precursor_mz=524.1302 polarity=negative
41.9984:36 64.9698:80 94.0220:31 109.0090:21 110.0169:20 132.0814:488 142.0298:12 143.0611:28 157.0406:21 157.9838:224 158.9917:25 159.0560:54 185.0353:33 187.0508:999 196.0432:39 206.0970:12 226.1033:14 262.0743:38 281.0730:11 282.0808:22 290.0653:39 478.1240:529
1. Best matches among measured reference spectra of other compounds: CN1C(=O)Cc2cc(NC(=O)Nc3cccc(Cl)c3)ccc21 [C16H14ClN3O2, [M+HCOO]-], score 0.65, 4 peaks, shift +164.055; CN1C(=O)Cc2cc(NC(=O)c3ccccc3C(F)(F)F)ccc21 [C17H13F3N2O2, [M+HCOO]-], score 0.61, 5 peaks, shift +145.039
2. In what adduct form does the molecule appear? [M+HCOO]-
3. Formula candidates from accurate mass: C25H22FN3O4S (+1.0 ppm), C14H22ClF4N7O5 (+2.7 ppm), C28H21N3O3S (+3.4 ppm); 173 CHNOPSFCl formulas within 5 ppm
4. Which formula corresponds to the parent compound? C25H22FN3O4S
5. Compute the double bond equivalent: 16
6. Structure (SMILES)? CC1Cc2ccccc2N1S(=O)(=O)c1ccc(F)c(C(=O)Nc2ccc3c(c2)CCC(=O)N3)c1
7. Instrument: Orbitrap ID-X, MSn scans merged into one pseudo-MS2
8. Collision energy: stepped or merged NCE 15/20/40/60
